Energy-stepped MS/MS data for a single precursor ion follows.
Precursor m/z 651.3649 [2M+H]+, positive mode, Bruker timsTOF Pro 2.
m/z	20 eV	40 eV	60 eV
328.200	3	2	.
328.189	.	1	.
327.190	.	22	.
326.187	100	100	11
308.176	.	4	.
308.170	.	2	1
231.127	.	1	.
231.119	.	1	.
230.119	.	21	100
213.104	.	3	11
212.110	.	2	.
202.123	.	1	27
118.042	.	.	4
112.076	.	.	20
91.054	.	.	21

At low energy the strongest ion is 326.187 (C19H24N3O2+), but at high energy 230.119 (C14H16NO2+) outgrows it.
1. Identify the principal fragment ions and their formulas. 326.187 C19H24N3O2+; 230.119 C14H16NO2+; 213.104 C13H13N2O+; 202.123 C13H16NO+; 112.076 C6H10NO+; 91.054 C7H7+
2. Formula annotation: C19H23N3O2
3. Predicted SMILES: Cc1cc(C)n(Cc2ccc(C(=O)N3CC(O)C4(CC4)C3)cc2)n1
